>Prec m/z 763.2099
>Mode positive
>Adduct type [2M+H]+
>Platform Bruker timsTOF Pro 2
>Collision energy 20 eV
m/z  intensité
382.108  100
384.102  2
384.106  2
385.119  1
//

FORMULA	C16H19N3O6S
